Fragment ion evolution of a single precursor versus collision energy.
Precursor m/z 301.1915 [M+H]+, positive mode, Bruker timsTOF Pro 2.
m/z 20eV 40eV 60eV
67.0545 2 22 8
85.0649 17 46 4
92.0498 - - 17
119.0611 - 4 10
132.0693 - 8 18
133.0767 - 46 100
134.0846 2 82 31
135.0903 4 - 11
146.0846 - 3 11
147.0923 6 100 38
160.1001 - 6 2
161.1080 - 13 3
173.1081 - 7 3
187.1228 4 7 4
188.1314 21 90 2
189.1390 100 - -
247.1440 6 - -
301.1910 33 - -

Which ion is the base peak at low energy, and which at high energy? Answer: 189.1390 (C12H17N2+) and 133.0767 (C8H9N2+), respectively.
{"formula": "C18H24N2O2", "smiles": "O=C(C1CCOCC1)N1CCN(CC2CC2)c2ccccc21"}
